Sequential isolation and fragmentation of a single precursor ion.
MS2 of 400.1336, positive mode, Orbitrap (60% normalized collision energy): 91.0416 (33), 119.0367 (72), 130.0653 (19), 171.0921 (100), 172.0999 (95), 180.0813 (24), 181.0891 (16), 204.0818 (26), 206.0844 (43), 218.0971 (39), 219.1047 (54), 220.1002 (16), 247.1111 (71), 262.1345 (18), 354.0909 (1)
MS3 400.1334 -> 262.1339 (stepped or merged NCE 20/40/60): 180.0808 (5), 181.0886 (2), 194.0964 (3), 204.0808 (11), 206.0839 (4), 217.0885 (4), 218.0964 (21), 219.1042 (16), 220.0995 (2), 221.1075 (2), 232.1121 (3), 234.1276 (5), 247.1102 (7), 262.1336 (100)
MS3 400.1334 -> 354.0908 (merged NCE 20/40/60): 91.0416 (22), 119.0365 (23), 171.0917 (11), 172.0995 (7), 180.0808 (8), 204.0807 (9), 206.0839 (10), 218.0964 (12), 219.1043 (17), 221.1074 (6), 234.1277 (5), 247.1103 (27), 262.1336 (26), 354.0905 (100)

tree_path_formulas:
C20H22N3O4S+ -(C2H6O)-> C18H16N3O3S+
Question: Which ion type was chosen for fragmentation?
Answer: [M+H]+
Question: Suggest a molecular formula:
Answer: C20H21N3O4S
Question: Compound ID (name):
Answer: ETHYL 3-[2-METHYL-5-(3-METHYL-1H-PYRAZOL-5-YL)BENZENESULFONAMIDO]BENZOATE
Question: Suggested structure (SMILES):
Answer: CCOC(=O)c1cccc(NS(=O)(=O)c2cc(-c3cc(C)[nH]n3)ccc2C)c1
